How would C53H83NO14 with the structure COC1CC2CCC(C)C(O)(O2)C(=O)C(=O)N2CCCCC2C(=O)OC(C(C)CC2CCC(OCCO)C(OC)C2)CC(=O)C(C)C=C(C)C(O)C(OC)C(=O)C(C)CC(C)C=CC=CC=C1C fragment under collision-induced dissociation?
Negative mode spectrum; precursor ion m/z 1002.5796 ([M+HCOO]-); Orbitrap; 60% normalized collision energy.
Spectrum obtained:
#|m/z|интенсивность|отнесение
1|69.034|28|C4H5O-
2|97.066|12|C6H9O-
3|101.060|28|C5H9O2-
4|121.065|11|C8H9O-
5|167.058|100|
6|168.066|28|
